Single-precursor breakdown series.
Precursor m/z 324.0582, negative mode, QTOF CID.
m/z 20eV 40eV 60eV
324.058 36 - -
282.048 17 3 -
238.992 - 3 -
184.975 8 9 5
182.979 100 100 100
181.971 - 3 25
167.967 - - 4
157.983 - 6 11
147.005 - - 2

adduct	[M-H]-
fragments	282.048 C12H13ClN3OS-, 182.979 C7H4ClN2S-, 181.971 C7H3ClN2S-
formula	C14H16ClN3O2S
smiles	CC(=O)NC(C(=O)Nc1nc2ccc(Cl)cc2s1)C(C)C
